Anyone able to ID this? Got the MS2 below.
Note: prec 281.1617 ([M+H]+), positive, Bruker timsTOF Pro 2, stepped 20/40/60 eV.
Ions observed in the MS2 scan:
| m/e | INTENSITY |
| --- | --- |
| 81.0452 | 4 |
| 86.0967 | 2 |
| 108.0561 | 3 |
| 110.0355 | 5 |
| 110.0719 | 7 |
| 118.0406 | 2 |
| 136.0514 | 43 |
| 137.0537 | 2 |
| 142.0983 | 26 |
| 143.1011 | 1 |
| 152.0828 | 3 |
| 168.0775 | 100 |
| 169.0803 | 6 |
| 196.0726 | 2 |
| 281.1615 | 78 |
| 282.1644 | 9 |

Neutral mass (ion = [M+H]+): 281.1617 - 1.0073 = 280.1544 Da.
Neutral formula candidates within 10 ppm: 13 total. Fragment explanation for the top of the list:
C10H21FN4O4 -0.9 ppm, 89%
C11H25N2O4P -2.7 ppm, 90%
C13H20N4O3 +3.2 ppm, 91%
Consensus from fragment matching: C13H20N4O3 (+3.2 ppm error, RDBE 6).
Candidate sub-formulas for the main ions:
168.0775 C7H10N3O2+, loss of C6H11NO
142.0983 C6H12N3O+, loss of C7H9NO2
136.0514 C6H6N3O+, loss of C7H15NO2
110.0719 C5H8N3+, loss of C8H13NO3
110.0355 C4H4N3O+, loss of C9H17NO2
Bond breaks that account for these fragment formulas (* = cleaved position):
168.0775 *C(=O)Nc1ccn(CCOC)n1
142.0983 *Nc1ccn(CCOC)n1
136.0514 *CCn1ccc(NC(*)=O)n1
110.0719 *CCn1ccc(N*)n1
Pretty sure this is N-(cyclobutylmethyl)-N'-[1-(2-methoxyethyl)-1H-pyrazol-3-yl]ethanediamide, C13H20N4O3, SMILES COCCn1ccc(NC(=O)C(=O)NCC2CCC2)n1.
